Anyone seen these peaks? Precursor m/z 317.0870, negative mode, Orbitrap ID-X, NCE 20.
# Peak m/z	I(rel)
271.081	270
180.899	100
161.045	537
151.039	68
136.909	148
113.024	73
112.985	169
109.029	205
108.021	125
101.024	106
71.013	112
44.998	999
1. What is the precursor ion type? [M+HCOO]-
2. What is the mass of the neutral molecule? 272.0896
3. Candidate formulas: C13H17FO3S (+2.0 ppm), C11H19F3S2 (+2.8 ppm), C12H16O7 (-3.0 ppm), C8H21ClN4S2 (-3.0 ppm), C9H16F3N2O2P (-5.0 ppm); 15 CHNOPSFCl formulas within 5 ppm
4. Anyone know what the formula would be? C12H16O7
5. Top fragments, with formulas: 271.081 C12H15O7-; 161.045 C6H9O5-; 113.024 C5H5O3-; 109.029 C6H5O2-; 108.021 C6H4O2-; 101.024 C4H5O3-; 71.013 C3H3O2-; 44.998 CHO2-
6. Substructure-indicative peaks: 113.024 = hexuronic-acid or hexose ring fragment
7. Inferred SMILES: c1cc(OC2OC(CO)C(O)C(O)C2O)ccc1O
8. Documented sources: Arctostaphylos uva-ursi, Pyrus communis, Viburnum dilatatum, Vaccinium arctostaphylos, among others
